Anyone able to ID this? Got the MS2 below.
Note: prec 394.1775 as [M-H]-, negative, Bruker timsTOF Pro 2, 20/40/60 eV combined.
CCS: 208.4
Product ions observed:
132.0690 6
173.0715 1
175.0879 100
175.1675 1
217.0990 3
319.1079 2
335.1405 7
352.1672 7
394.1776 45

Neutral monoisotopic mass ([M-H]-): 394.1775 + 1.0073 = 395.1848 Da
Even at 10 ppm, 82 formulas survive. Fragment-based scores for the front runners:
C22H25N3O4 +0.7 ppm, 100%
C15H25N9O2S -1.1 ppm, 100%
C12H23F2N9O4 +1.7 ppm, 100%
Equal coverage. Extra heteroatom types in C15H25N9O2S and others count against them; C22H25N3O4 stands (+0.7 ppm, RDBE 12).
Formulas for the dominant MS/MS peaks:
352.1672 C20H22N3O3-, loss of ketene (C2H2O)
335.1405 C20H19N2O3-, loss of C2H5NO
217.0990 C12H13N2O2-, loss of C10H11NO2
175.0879 C10H11N2O-, loss of C12H13NO3
132.0690 C8H8N2-, loss of C14H16NO4
Rough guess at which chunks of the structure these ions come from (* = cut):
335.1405 *C(CC(=O)Nc1ccc2c(c1)CCN2C(C)=O)c1ccc(OC)cc1
217.0990 *CC(=O)Nc1ccc2c(c1)CCN2C(C)=O
175.0879 *Nc1ccc2c(c1)CCN2C(C)=O
132.0690 *Nc1ccc2c(c1)CCN2*
Output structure COc1ccc(C(CC(=O)Nc2ccc3c(c2)CCN3C(C)=O)NC(C)=O)cc1, formula C22H25N3O4.
